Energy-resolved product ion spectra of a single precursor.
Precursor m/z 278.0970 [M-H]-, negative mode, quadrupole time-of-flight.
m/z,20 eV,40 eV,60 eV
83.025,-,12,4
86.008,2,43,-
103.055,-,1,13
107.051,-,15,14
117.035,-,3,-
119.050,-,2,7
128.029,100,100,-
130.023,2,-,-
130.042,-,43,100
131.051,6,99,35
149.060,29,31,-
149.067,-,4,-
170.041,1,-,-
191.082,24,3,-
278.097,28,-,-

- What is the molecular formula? C13H17N3O2S
- Deduced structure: CCc1nsc(NC(CO)Cc2ccc(O)cc2)n1
- Name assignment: 4-[(2S)-2-[(3-ethyl-1,2,4-thiadiazol-5-yl)amino]-3-hydroxypropyl]phenol
